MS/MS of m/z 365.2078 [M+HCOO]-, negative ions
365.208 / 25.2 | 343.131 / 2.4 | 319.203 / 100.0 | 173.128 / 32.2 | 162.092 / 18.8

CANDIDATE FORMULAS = C18H28N2O3 (-1.2 ppm), C13H29ClN6O (+1.4 ppm), C19H26F2N2 (+10.0 ppm); 16 CHNOPSFCl formulas within 10 ppm
FORMULA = C18H28N2O3
FRAGMENTS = 319.203 C18H27N2O3-; 173.128 C8H17N2O2-; 162.092 C10H12NO-
NEUTRAL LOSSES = CH2O2 (formic acid from the adduct) to 319.203
SMILES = CC(NC(=O)NC(CCO)C(C)(C)C)C1COc2ccccc21
INSTRUMENT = Bruker timsTOF Pro 2
COLLISION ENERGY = 20 eV
CCS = 190.7
